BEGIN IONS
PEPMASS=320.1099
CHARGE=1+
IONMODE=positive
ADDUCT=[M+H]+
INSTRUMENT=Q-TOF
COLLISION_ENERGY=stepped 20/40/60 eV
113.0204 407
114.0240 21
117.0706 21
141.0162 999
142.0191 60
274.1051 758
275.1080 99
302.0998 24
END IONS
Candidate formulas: C12H18F5NOS (-0.9 ppm), C17H15F2NO3 (+2.0 ppm), C15H15ClFN5 (+8.2 ppm), C10H20F3N3OS2 (+8.3 ppm), C12H13F4N5O (-9.4 ppm); 56 CHNOPSFCl formulas within 10 ppm
Molecular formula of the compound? C17H15F2NO3
Which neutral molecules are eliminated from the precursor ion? CH2O2 (formic acid (or H2O + CO)) to 274.1051
Q: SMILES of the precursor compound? CC(CNC(=O)c1cc(F)cc(F)c1)(C(=O)O)c1ccccc1
